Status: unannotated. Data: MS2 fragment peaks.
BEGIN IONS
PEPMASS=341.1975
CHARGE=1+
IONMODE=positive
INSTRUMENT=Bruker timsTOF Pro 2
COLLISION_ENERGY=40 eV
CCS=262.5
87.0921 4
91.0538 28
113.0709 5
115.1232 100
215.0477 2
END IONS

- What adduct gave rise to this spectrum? [M+H]+
- Based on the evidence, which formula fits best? C19H24N4O2
- Enter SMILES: C1CCN(C(=O)Nc2ccnc(OCc3ccccc3)c2)CCN1C
